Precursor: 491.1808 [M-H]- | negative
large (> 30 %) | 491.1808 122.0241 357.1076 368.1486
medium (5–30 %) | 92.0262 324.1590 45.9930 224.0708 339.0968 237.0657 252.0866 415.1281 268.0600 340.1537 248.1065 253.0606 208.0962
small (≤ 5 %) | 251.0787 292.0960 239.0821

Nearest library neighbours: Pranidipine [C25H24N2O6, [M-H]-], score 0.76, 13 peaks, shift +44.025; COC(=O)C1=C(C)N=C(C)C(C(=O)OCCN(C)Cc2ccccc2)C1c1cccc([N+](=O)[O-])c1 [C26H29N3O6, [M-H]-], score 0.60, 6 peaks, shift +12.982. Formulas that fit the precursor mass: C14H33ClN8O7S (-0.1 ppm), C29H33O3PS (-1.5 ppm), C27H28N2O7 (-3.2 ppm), C21H33ClF4O6 (-4.3 ppm); 160 CHNOPSFCl formulas within 5 ppm. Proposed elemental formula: C27H28N2O7. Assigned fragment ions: 368.1486 C21H22NO5-, 357.1076 C18H17N2O6-, 122.0241 C6H4NO2-. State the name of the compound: cilnidipine. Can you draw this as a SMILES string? COCCOC(=O)C1=C(C)NC(C)=C(C(=O)OCC=Cc2ccccc2)C1c1cccc([N+](=O)[O-])c1. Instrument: Orbitrap ID-X. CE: NCE 20%.
